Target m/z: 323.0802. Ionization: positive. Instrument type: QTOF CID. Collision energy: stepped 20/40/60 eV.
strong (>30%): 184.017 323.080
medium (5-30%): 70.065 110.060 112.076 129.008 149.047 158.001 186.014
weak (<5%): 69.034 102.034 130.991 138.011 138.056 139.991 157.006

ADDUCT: [M+H]+
FORMULA: C15H15ClN2O4
SMILES: O1CCOc2cc(Cl)c(NC(=O)Cc3c(C)noc3C)cc21
NAME: N-(7-chloro-2,3-dihydro-1,4-benzodioxin-6-yl)-2-(3,5-dimethyl-1,2-oxazol-4-yl)acetamide
